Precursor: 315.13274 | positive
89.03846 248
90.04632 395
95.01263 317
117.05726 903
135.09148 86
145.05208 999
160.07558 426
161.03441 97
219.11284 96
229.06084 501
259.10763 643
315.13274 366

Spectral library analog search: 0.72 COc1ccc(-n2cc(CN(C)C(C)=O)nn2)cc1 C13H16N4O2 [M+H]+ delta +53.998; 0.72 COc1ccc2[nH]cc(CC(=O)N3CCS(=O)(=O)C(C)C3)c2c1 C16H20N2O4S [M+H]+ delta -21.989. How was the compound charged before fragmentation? [M+H]+. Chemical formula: C17H18N2O4. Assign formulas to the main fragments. 259.10763 C14H15N2O3+, 229.06084 C12H9N2O3+, 160.07558 C10H10NO+, 145.05208 C9H7NO+, 117.05726 C8H7N+. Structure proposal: COc1ccc(NC(=O)c2ccco2)cc1N1CCCCC1=O. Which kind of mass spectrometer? Orbitrap ID-X, MSn scans merged into one pseudo-MS2. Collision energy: stepped or merged NCE 20/40/45/60.
